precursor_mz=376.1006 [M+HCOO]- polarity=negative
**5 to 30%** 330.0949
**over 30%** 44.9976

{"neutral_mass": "331.1024", "formula": "C13H21N3O3S2", "precursor_ion": "C14H22N3O5S2-", "smiles": "Cc1csc(C(=O)NCCN2CCN(S(C)(=O)=O)CC2)c1", "instrument": "Orbitrap ID-X", "collision_energy": "NCE 20"}
